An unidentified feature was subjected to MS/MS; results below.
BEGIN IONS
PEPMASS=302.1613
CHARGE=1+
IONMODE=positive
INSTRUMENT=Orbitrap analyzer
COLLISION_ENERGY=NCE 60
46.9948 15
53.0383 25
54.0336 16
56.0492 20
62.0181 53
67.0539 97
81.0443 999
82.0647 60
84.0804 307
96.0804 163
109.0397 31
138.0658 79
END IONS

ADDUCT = [M+H]+
FORMULA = C15H19N5O2
SMILES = N1(C(=O)Cn2cccn2)CCCC(Oc2ccc(C)nn2)C1
